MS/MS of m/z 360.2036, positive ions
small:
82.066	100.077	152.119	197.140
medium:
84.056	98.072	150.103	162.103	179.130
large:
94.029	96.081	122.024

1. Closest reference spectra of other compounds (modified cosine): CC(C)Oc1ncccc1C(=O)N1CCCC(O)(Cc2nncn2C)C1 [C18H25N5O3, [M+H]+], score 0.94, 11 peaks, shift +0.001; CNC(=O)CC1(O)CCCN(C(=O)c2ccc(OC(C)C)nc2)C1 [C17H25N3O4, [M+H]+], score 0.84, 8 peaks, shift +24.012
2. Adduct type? [M+H]+
3. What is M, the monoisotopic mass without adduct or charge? 359.1957
4. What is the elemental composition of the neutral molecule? C18H25N5O3
5. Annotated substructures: amide, alcohol, pyridine, piperidine
6. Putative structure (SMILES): C1CCN(C(=O)c2ccc(OC(C)C)nc2)CC1(O)Cc1nncn1C
7. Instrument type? Bruker timsTOF Pro 2
8. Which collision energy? 60 eV
9. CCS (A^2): 192.6
